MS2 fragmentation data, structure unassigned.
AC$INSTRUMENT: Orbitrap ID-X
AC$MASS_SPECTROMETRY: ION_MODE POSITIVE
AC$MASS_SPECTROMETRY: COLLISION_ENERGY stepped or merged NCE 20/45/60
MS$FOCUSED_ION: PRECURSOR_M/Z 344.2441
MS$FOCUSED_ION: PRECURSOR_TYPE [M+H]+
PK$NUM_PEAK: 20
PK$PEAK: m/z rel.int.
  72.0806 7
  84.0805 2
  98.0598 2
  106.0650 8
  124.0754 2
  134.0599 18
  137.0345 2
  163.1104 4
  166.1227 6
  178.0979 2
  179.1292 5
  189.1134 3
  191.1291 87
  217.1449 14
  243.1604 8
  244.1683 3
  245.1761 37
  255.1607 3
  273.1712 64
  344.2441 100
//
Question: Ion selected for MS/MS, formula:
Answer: C19H30N5O+
Question: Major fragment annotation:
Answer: 273.1712 C15H21N4O+; 245.1761 C14H21N4+; 191.1291 C10H15N4+
Question: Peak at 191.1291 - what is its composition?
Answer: C10H15N4+
Question: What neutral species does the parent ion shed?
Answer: C4H9N (pyrrolidine) to 273.1712
Question: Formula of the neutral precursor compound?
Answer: C19H29N5O
Question: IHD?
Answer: 8
Question: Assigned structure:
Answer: O=C(C1CCN(c2cc(N3CCCCC3)ncn2)CC1)N1CCCC1
